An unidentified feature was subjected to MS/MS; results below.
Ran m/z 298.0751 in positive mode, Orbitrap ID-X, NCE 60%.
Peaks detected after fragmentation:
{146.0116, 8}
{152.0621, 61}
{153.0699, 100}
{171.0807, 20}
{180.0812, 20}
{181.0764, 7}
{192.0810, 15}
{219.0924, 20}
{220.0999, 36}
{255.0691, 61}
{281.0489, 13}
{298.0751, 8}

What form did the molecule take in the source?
[M+H]+
Computed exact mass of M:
297.0669
m/z 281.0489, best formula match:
C16H10ClN2O+
Which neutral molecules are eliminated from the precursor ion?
H3N (ammonia) to 281.0489
Molecular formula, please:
C16H12ClN3O
Structural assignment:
Nc1nc(=O)n(-c2cccc(-c3ccccc3)c2)cc1Cl
